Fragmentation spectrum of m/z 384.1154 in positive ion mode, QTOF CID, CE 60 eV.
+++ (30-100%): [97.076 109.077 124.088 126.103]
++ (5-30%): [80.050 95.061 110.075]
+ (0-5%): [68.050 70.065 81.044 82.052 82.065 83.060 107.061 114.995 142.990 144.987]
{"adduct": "[M+H]+", "candidate_formulas": "C14H17N5O8 (+1.1 ppm), C17H22ClN3O3S (+2.8 ppm), C15H21ClF3N3OS (+9.2 ppm); 137 CHNOPSFCl formulas within 10 ppm", "formula": "C17H22ClN3O3S", "precursor_ion": "C17H23ClN3O3S+", "groups": "sulfonamide, benzene ring, pyrazole, aryl chloride", "name": "5-chloro-2-(cyclobutylmethoxy)-N-[(1,3-dimethyl-1H-pyrazol-5-yl)methyl]benzene-1-sulfonamide", "smiles": "C1(COc2ccc(Cl)cc2S(=O)(=O)NCc2cc(C)nn2C)CCC1"}
